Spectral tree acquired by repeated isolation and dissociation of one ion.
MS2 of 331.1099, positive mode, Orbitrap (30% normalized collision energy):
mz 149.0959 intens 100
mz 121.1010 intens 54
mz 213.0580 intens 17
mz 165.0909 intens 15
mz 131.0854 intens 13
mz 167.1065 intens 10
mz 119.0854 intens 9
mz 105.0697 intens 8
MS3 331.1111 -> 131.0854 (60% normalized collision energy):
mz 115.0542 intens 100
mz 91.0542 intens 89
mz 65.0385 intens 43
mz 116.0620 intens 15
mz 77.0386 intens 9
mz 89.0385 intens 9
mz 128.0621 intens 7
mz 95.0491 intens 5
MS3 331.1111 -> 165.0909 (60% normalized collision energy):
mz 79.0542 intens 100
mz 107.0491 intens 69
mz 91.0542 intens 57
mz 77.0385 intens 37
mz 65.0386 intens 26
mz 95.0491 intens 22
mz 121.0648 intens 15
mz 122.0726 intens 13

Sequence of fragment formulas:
C17H19N2O3S+ -(C7H8N2O3S)-> C10H11+
1. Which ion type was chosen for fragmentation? [M+H]+
2. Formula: C17H18N2O3S
3. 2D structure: COc1c(C)cc(S(=O)(=O)n2cnc3ccccc32)c(C)c1C
